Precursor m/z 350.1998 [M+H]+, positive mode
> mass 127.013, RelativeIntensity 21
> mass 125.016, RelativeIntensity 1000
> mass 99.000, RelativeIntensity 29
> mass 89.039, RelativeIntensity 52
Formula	C19H28ClN3O
Groups	lactam, secondary amine, tertiary amine, benzene ring, piperidine, aryl chloride
Smiles	CC1(C)NC(=O)CCC1NC1CCN(Cc2ccccc2Cl)CC1
Instrument	Bruker timsTOF Pro 2
Collision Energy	60 eV
Ccs	180.2
